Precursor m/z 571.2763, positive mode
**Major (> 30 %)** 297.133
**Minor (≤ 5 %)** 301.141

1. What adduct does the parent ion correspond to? [2M+Na]+
2. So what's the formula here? C14H18N4O2
3. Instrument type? Bruker timsTOF Pro 2
4. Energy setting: stepped 20/40/60 eV
5. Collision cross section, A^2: 246.8
